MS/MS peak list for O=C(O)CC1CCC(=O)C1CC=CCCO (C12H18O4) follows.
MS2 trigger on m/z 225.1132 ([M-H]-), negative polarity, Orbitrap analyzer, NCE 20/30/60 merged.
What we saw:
+++ > 30 %: 59.0134 [C2H3O2-], 225.1124 [C12H17O4-]. ++ 5–30 %: 41.0029 [C2HO-]. + ≤ 5 %: 97.0655 [C6H9O-], 147.0812 [C10H11O-], 165.0916 [C10H13O2-].
